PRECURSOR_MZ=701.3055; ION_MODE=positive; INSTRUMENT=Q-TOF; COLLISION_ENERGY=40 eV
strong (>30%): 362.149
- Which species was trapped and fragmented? [2M+Na]+
- Which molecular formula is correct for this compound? C19H21N3O3
